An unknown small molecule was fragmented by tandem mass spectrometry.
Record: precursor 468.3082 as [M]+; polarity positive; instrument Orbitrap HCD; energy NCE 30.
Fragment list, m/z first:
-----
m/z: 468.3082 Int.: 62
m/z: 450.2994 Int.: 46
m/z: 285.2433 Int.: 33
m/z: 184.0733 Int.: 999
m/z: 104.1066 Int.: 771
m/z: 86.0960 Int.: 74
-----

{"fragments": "450.2994 C22H45NO6P+, 285.2433 C17H33O3+, 184.0733 C5H15NO4P+, 104.1066 C5H14NO+, 86.0960 C5H12N+", "neutral_losses": "H2O (water) to 450.2994; C5H14NO4P (phosphocholine) to 285.2433", "formula": "C22H47NO7P+", "np_class": "Fatty acids > Glycerophospholipids", "smiles": "CCCCCCCCCCCCCC(=O)OCC(O)COP(=O)(O)OCC[N+](C)(C)C", "name": "1-Myristoyl-sn-glycero-3-phosphocholine", "reported_from": "Homo sapiens"}
